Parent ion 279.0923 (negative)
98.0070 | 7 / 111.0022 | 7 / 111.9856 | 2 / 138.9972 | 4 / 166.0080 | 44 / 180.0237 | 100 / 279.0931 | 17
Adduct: [M-H]-
Candidate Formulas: C12H16N4O2S (+0.6 ppm), C10H21N2O3PS (-5.3 ppm), C10H15F3N4S (+9.4 ppm); 29 CHNOPSFCl formulas within 10 ppm
Formula: C12H16N4O2S
Fragments: 180.0237 C7H6N3OS-; 166.0080 C6H4N3OS-
Rdbe: 7
Smiles: CCC(C)NC(=O)Cn1cnc2snc(C)c2c1=O
Name: N-(butan-2-yl)-2-{3-methyl-4-oxo-4H,5H-[1,2]thiazolo[5,4-d]pyrimidin-5-yl}acetamide
Instrument: Bruker timsTOF Pro 2
Collision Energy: stepped 20/40/60 eV
Ccs: 161.6
